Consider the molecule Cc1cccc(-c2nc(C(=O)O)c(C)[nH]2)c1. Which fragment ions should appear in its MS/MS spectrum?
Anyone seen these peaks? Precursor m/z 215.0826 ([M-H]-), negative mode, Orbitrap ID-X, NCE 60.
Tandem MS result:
41.9982 <44> 52.0188 <276> 54.0345 <208> 116.0501 <52> 170.0848 <336>[C11H10N2-] 171.0926 <999>[C11H11N2-] 202.0755 <38>[C11H10N2O2-]
